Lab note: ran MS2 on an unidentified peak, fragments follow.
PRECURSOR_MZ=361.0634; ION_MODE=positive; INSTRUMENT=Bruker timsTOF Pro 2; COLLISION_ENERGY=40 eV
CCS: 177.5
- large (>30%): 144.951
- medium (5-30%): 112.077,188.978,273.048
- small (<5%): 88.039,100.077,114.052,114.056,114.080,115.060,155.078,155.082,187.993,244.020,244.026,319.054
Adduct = [M+H]+
Neutral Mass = 360.0547
Formula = C14H17ClN2O5S
Rdbe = 7
Smiles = CC(=O)N(CC(=O)O)CC1CN(C(=O)c2ccc(Cl)s2)CCO1
